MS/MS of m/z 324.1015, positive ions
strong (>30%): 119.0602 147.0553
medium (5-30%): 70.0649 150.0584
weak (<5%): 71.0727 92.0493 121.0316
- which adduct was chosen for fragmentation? [M+H]+
- Candidate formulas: C14H17N3O4S (+0.8 ppm), C12H19FNO6P (+2.5 ppm), C19H14FNO3 (-4.8 ppm); 36 CHNOPSFCl formulas within 5 ppm
- Which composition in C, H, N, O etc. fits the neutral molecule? C14H17N3O4S
- Annotated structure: CS(=O)(=O)C1CCN(C(=O)Cn2c(=O)[nH]c3ccccc32)C1
- MS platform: Orbitrap ID-X
- Energy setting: 60% (normalized)
